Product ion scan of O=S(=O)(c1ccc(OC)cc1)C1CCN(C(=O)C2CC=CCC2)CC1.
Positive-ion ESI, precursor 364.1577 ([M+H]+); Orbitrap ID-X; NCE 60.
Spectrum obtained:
strong (>30%): 81.069 [C6H9+] 84.080 [C5H10N+]
medium (5-30%): 55.054 [C4H7+] 56.049 [C3H6N+] 79.054 [C6H7+]
weak (<5%): 53.038 [C4H5+] 155.016 [C7H7O2S+] 256.100 [C12H18NO3S+]
